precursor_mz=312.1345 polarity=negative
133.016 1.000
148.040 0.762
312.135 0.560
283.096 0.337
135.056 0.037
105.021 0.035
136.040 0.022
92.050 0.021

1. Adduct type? [M-H]-
2. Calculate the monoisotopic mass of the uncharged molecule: 313.1426
3. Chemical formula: C17H19N3O3
4. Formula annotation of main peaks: 283.096 C15H13N3O3-, 148.040 C8H6NO2-, 135.056 C7H7N2O-, 105.021 C6H3NO-
5. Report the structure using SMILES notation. CCOc1ccc(C=NNC(=O)c2ccc(C)nc2)cc1OC
6. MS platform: Orbitrap ID-X
7. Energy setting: stepped or merged NCE 20/30/60
